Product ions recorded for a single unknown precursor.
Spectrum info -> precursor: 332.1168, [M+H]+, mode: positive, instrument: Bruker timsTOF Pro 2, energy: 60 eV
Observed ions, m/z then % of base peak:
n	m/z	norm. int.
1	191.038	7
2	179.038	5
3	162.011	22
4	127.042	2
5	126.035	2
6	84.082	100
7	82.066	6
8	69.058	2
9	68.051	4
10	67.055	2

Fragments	191.038 C10H8ClN2+, 179.038 C9H8ClN2+, 162.011 C9H5ClN+, 84.082 C5H10N+, 82.066 C5H8N+, 68.051 C4H6N+
Formula	C17H18ClN3O2
Smiles	CC(=O)N1CCC(C)(C(=O)Nc2cc(Cl)c3ccccc3n2)C1
